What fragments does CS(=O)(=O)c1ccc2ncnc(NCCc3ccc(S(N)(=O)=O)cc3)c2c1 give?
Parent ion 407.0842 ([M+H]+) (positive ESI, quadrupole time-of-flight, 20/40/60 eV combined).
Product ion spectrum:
77.0394 | 3 <C6H5+>
91.0550 | 2 <C7H7+>
103.0551 | 14 <C8H7+>
119.0563 | 4
120.0815 | 4 <C8H10N+>
145.0647 | 4
157.0646 | 4
158.0717 | 2 <C9H8N3+>
167.0171 | 6 <C8H7O2S+>
205.0315 | 5
223.0420 | 3
224.0496 | 3
236.0500 | 9 <C10H10N3O2S+>
247.1110 | 3
326.0970 | 6 <C17H16N3O2S+>
342.0918 | 7
390.0593 | 2 <C17H16N3O4S2+>
407.0865 | 100 <C17H19N4O4S2+>
